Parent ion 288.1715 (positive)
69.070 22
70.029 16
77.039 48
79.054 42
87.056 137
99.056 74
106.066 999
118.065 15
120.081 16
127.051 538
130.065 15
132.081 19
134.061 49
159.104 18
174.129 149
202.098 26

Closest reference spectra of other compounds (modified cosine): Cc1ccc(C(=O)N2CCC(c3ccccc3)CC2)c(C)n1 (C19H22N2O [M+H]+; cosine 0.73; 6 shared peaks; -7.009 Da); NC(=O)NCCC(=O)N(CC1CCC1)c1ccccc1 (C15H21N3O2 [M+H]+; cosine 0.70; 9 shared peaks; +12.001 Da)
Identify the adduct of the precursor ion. [M+H]+
Possible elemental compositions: C8H23ClFN7O (+1.9 ppm), C16H21N3O2 (+2.9 ppm), C9H18FN9O (+8.3 ppm); 15 CHNOPSFCl formulas within 10 ppm
Give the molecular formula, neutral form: C16H21N3O2
Formula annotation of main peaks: 174.129 C12H16N+, 127.051 C5H7N2O2+, 106.066 C7H8N+, 99.056 C4H7N2O+, 87.056 C3H7N2O+
List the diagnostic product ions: 77.039 = phenyl
Title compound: 1-{2-[(cyclobutylmethyl)(phenyl)amino]acetyl}imidazolidin-2-one
In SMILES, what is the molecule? O=C(CN(CC1CCC1)c1ccccc1)N1CCNC1=O
Instrument: Bruker timsTOF Pro 2
Collision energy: 40 eV
CCS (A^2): 167.2
